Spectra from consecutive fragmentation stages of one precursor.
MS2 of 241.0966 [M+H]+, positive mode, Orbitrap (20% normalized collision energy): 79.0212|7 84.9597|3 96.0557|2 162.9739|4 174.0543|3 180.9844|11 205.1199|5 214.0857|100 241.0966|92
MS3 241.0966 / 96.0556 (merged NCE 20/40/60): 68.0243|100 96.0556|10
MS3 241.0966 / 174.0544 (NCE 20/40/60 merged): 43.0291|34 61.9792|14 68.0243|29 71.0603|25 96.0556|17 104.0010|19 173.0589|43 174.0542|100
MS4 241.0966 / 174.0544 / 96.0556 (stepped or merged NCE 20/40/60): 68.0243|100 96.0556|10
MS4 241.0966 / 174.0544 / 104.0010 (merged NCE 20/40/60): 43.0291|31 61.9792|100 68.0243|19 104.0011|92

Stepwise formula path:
C9H14ClN6+, minus C4H5N gives C5H9ClN5+
Formula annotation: C9H13ClN6. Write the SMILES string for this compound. CC(C)(C#N)Nc1nc(Cl)nc(NCC)n1. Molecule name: Cyanazine.
